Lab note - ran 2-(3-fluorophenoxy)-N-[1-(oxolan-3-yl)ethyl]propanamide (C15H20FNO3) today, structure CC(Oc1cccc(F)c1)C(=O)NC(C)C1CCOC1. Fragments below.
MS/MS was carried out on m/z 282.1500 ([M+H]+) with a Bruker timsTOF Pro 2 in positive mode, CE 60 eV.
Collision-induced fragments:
strong (>30%): 75.0235 91.0552 95.0298 [C6H4F+] 109.0457 [C7H6F+]
medium (5-30%): 74.0163 101.0393 111.0611 [C7H8F+] 139.0562 [C8H8FO+]
CCS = 165.7
